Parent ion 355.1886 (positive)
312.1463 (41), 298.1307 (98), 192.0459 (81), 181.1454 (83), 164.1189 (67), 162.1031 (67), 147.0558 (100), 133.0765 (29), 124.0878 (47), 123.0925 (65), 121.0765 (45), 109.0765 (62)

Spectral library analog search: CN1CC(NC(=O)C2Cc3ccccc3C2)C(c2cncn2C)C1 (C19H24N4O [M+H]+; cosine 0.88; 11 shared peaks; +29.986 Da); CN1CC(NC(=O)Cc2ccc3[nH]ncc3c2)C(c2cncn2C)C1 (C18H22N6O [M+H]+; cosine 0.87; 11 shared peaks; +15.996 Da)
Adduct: [M+H]+
Molecular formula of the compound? C18H22N6O2
Major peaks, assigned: 298.1307 C15H16N5O2+, 181.1454 C9H17N4+, 147.0558 C8H7N2O+
Inferred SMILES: CN1CC(NC(=O)Cc2ccc3[nH]c(=O)[nH]c3c2)C(c2cncn2C)C1
Instrument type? Bruker timsTOF Pro 2
CE: 40 eV
Collision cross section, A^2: 194.2
